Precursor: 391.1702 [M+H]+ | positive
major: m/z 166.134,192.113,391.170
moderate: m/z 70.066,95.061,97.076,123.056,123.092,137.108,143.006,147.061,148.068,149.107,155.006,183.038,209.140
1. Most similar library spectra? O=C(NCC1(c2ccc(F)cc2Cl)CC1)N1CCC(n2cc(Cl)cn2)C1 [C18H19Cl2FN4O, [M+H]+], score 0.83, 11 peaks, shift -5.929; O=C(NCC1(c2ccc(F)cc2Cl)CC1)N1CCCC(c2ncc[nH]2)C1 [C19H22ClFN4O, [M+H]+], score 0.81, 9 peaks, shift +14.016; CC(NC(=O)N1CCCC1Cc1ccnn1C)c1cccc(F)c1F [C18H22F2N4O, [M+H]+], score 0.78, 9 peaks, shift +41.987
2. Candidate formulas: C20H24ClFN4O (+1.7 ppm), C12H30N4O6S2 (+5.8 ppm), C13H29F2N4O3PS (-9.4 ppm); 121 CHNOPSFCl formulas within 10 ppm
3. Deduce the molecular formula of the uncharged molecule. C20H24ClFN4O
4. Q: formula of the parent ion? C20H25ClFN4O+
5. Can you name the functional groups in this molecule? urea, benzene ring, piperidine, pyrazole, aryl fluoride, aryl chloride
6. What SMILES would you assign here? Cn1nccc1C1CCCN(C(=O)NCC2(c3ccc(F)cc3Cl)CC2)C1
7. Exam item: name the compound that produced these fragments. N-{[1-(2-chloro-4-fluorophenyl)cyclopropyl]methyl}-3-(1-methyl-1H-pyrazol-5-yl)piperidine-1-carboxamide
8. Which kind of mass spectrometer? Bruker timsTOF Pro 2
9. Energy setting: stepped 20/40/60 eV
10. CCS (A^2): 187.2
